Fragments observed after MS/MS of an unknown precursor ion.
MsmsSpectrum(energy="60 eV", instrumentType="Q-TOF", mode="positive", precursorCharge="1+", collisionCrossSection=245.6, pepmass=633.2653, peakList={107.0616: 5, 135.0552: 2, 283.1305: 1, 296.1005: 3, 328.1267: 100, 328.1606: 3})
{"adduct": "[2M+Na]+", "formula": "C15H19N3O4", "smiles": "COC(=O)CCCNC(=O)c1ccc2oc(N(C)C)nc2c1", "name": "methyl 4-{[2-(dimethylamino)-1,3-benzoxazol-5-yl]formamido}butanoate"}
